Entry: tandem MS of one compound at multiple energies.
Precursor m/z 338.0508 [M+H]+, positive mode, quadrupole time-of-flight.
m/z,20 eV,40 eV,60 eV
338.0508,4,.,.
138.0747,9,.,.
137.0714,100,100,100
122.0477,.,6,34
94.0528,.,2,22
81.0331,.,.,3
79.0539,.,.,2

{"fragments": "137.0714 C7H9N2O+, 122.0477 C6H6N2O+, 94.0528 C5H6N2+", "formula": "C14H16BrN3O2", "smiles": "COc1ccc(Br)c(NC(=O)c2cc(C(C)C)[nH]n2)c1"}
